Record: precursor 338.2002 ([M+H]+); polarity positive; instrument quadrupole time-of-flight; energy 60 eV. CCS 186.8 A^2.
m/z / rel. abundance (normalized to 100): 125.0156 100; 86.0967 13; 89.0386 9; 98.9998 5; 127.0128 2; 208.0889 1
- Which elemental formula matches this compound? C18H28ClN3O
- Which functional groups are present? amide; tertiary amine; benzene ring; piperidine; aryl chloride
- SMILES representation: CC(C)N(C)CC(=O)NC1CCN(Cc2ccc(Cl)cc2)CC1
